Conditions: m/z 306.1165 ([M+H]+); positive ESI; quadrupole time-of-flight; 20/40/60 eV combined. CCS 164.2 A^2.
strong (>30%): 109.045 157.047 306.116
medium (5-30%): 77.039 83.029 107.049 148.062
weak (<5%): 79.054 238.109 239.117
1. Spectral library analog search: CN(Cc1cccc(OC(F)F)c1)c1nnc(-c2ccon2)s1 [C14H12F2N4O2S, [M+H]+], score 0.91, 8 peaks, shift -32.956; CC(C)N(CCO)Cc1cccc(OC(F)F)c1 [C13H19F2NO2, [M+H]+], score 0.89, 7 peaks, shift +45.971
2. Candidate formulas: C8H21ClFN5O2S (+1.2 ppm), C14H13F2N5O (+1.3 ppm), C16H19NO3S (+2.2 ppm), C10H21F2NO5S (-5.3 ppm), C10H20N5O2PS (+5.5 ppm); 37 CHNOPSFCl formulas within 10 ppm
3. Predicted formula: C14H13F2N5O
4. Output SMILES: CN(Cc1cccc(OC(F)F)c1)c1ncnc2[nH]ncc12
